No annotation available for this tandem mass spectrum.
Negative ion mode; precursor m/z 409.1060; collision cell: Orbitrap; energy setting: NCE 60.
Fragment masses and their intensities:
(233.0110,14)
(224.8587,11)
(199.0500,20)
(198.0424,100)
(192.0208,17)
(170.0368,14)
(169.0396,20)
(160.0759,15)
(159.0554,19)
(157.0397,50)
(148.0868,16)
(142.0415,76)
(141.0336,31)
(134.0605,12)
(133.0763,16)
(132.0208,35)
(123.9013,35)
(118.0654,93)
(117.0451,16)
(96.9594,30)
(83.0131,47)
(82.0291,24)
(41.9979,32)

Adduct [M-H]- -> M = 409.1060 + 1.0073 = 410.1133 Da
A 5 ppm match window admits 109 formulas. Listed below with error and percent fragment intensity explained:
C15H19F4N4O3P +0.5 ppm, 90%
C22H14N6O3 +1.3 ppm, 90%
C19H15FN6O4 -1.5 ppm, 90%
C21H19ClN4O3 -3.1 ppm, 90%
NOTE: C21H19ClN4O3 and C22H14N6O3 tie on coverage -> reporting C21H19ClN4O3 (-3.1 ppm, RDBE 14)
Top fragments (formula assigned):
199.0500 C11H7N2O2-, loss of C10H11ClN2O
159.0554 C9H7N2O-, loss of C12H11ClN2O2
157.0397 C9H5N2O-, loss of C12H13ClN2O2
148.0868 C8H10N3-, loss of C13H8ClNO3
141.0336 C10H5O-, loss of C11H13ClN4O2
133.0763 C8H9N2-, loss of C13H9ClN2O3
118.0654 C8H8N-, loss of C13H10ClN3O3
82.0291 C4H4NO-, loss of C17H14ClN3O2
41.9979 CNO-, loss of C20H18ClN3O2; cyanate
Suggested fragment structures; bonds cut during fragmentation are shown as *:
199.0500 *NC(=O)c1c(-c2ccccc2*)noc1C
148.0868 *NN=C(C)c1cccc(N*)c1
118.0654 *N=C(C)c1cccc(*)c1
82.0291 *c1noc(C)c1*
Final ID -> CC(=O)Nc1cccc(C(C)=NNC(=O)c2c(-c3ccccc3Cl)noc2C)c1 | C21H19ClN4O3
